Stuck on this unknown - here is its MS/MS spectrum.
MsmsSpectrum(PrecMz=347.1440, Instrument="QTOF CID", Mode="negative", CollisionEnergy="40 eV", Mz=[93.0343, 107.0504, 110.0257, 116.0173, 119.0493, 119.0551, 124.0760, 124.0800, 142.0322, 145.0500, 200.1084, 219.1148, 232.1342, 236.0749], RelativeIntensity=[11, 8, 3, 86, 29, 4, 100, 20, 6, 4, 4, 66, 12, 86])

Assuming [M-H]-, subtracting the adduct gives 347.1440 + 1.0073 = 348.1513 Da for the neutral.
Mass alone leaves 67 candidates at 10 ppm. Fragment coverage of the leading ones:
C11H24N8OS2 -0.5 ppm, 99%
C18H24N2O3S +1.5 ppm, 98%
C15H25FN2O4S -1.8 ppm, 98%
C13H25ClN6OS +3.9 ppm, 97%
C12H25N6O2PS +4.4 ppm, 98%
While C18H24N2O3S and C11H24N8OS2 explain an equal share of the peaks, the assignment goes to C18H24N2O3S (+1.5 ppm, RDBE 8).
Fragment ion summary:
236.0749 C12H14NO2S-, loss of C6H9NO
219.1148 C12H15N2O2-, loss of C6H8OS
124.0760 C7H10NO-, loss of C11H13NO2S
119.0493 C8H7O-, loss of C10H16N2O2S
116.0173 C4H6NOS-, loss of C14H17NO2
107.0504 C7H7O-, loss of C11H16N2O2S
93.0343 C6H5O-, loss of C12H18N2O2S
We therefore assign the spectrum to COc1ccccc1C(C)NC(=O)C1CSCN1C(=O)C1CCC1, a compound of formula C18H24N2O3S.
